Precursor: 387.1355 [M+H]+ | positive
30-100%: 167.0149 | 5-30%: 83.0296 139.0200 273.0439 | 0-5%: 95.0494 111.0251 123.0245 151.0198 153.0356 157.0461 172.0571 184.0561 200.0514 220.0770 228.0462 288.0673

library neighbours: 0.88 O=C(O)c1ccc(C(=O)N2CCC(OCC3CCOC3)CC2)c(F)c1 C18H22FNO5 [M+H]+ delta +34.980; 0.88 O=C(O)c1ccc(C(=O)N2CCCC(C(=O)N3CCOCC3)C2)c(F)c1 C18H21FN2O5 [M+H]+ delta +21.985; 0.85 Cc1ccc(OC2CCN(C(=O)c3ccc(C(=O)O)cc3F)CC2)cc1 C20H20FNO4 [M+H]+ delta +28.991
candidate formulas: C13H24F6N2S2 (-0.7 ppm), C11H21F2N6O5P (+0.8 ppm), C20H19FN2O5 (+1.1 ppm), C13H17ClF2N10 (-3.1 ppm), C16H29F2O2PS2 (-8.4 ppm); 142 CHNOPSFCl formulas within 10 ppm
formula: C20H19FN2O5
fragments: 167.0149 C8H4FO3+; 153.0356 C8H6FO2+; 139.0200 C7H4FO2+
smiles: COc1ccc(C(=O)N2CCCC2)cc1NC(=O)c1ccc(C(=O)O)cc1F
instrument: Bruker timsTOF Pro 2
collision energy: 60 eV
ccs: 196.7
